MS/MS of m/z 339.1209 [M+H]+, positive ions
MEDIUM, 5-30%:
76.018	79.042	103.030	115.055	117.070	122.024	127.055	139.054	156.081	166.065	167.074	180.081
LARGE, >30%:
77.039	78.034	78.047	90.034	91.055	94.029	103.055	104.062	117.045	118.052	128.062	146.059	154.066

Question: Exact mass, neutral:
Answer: 338.1127
Question: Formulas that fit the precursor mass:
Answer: C10H20Cl2N8O (-0.3 ppm), C16H14N6O3 (+2.6 ppm), C21H16F2O2 (+5.3 ppm), C13H18N6O3S (-7.4 ppm); 79 CHNOPSFCl formulas within 10 ppm
Question: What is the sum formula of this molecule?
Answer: C16H14N6O3
Question: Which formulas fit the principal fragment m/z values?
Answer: 146.059 C9H8NO+, 117.045 C7H5N2+, 104.062 C8H8+, 103.055 C8H7+, 94.029 C5H4NO+, 78.047 C6H6+, 78.034 C5H4N+, 77.039 C6H5+
Question: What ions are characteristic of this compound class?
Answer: 91.055 = benzyl/tropylium; 77.039 = phenyl
Question: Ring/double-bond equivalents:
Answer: 13
Question: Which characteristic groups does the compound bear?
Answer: amide, nitro, benzene ring, pyridine
Question: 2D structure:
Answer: c1c(CCNC(=O)c2cncc(-n3ccnn3)c2)cccc1[N+](=O)[O-]
Question: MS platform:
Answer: Bruker timsTOF Pro 2
Question: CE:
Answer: 60 eV
Question: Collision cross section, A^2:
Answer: 177.4
